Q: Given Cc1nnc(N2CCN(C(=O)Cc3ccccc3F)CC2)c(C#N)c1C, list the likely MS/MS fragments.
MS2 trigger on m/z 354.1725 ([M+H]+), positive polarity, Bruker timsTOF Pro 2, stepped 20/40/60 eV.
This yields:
30-100%: 219.1457 / 134.0720 / 354.1748 / 175.0965 / 311.1325
